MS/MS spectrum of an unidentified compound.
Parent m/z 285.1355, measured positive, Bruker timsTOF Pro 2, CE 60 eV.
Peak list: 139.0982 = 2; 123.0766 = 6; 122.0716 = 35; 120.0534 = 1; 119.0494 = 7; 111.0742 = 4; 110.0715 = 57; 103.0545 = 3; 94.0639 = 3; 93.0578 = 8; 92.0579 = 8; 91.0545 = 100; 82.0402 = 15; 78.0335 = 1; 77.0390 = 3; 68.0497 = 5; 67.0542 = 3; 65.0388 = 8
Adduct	[M+H]+
Neutral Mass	284.1273
Precursor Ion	C15H17N4O2+
Fragments	122.0716 C6H8N3+; 119.0494 C8H7O+; 110.0715 C5H8N3+; 91.0545 C7H7+; 82.0402 C3H4N3+; 77.0390 C6H5+; 68.0497 C4H6N+; 65.0388 C5H5+
Diagnostic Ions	91.0545 = benzyl/tropylium, 77.0390 = phenyl
Formula	C15H16N4O2
Rdbe	10
Groups	amide, benzene ring
Smiles	O=C(NCc1nnc2n1CCC2)C1Cc2ccccc2O1
Name	N-({5H,6H,7H-pyrrolo[2,1-c][1,2,4]triazol-3-yl}methyl)-2,3-dihydro-1-benzofuran-2-carboxamide
